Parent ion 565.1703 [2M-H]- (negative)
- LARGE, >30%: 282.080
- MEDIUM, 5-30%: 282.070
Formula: C13H17NO4S
Precursor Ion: C26H33N2O8S2-
Fragments: 282.080 C13H16NO4S-
Instrument: Bruker timsTOF Pro 2
Collision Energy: 20 eV
Ccs: 225.7
